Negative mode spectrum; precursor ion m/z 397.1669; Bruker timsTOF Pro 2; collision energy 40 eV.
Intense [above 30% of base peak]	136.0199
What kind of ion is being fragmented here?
[M-H]-
If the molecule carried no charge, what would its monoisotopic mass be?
398.1754
Molecular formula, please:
C21H23FN4O3
rdbe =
12
Substructures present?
amide, nitrile, benzene ring, piperidine, pyrazole, aryl fluoride
Structure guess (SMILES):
n1[nH]c2c(c1C(=O)N1CCC(Oc3ccc(C#N)cc3F)CC1)CC(C)OC2C
